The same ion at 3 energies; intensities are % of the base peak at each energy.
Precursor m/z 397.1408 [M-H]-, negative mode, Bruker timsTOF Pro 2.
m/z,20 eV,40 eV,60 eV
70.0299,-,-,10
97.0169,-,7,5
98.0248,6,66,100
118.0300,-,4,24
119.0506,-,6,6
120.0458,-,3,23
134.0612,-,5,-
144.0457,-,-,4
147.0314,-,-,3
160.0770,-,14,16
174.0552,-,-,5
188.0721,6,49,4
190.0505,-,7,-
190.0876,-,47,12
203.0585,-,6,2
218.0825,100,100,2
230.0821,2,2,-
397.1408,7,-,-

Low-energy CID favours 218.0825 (C12H12NO3-), whereas high-energy CID favours 98.0248 (C4H4NO2-).
Give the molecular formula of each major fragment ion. 218.0825 C12H12NO3-, 190.0876 C11H12NO2-, 188.0721 C11H10NO2-, 160.0770 C10H10NO-, 120.0458 C7H6NO-, 118.0300 C7H4NO-, 98.0248 C4H4NO2-, 70.0299 C3H4NO-. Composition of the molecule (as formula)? C21H22N2O6. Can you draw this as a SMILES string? COc1ccc(N2CC(C(=O)NCc3ccc(OC)c(C(=O)O)c3)CC2=O)cc1.
